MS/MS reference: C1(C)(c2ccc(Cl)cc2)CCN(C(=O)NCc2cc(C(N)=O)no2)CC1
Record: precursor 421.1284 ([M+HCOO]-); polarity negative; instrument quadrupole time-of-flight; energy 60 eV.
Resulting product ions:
123.020/100
96.009/79
84.045/28
95.022/4
250.102/4
250.097/3
208.092/3
